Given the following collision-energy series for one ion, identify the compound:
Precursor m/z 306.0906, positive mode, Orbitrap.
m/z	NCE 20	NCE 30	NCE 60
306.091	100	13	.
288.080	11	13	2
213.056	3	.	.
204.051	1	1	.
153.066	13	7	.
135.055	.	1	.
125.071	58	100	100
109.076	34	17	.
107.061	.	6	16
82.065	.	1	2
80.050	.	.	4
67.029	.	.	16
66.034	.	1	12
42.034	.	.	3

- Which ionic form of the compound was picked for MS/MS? [M+H]+
- Fragment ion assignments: 288.080 C14H14N3O2S+; 109.076 C6H9N2+; 107.061 C6H7N2+
- Empirical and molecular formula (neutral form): C14H15N3O3S
- What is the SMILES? Cc1cc(C)nc(C(=O)Nc2ccc(S(C)(=O)=O)cc2)n1
